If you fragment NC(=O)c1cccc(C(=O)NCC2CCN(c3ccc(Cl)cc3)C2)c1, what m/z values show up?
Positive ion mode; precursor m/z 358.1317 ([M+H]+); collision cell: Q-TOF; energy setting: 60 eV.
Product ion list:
Product m/z	Intensity
92.050	100
103.018	84
148.040	69
120.045	57
75.024	36
140.027	17
138.011	8
111.000	6
65.040	6
192.058	5
130.066	5
74.016	4
77.039	4
158.097	4
118.066	3
93.034	3
Collision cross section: 190.5
